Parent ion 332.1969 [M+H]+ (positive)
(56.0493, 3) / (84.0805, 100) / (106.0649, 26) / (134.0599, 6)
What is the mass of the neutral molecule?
331.1896
Which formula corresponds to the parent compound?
C18H25N3O3
For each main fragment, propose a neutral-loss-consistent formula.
134.0599 C8H8NO+, 106.0649 C7H8N+, 84.0805 C5H10N+
Functional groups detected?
amide, pyridine, piperidine, morpholine
Annotation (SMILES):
CC(C(=O)N1CCCCC1C(=O)N1CCOCC1)c1cccnc1
MS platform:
Orbitrap ID-X
CE:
60% (normalized)
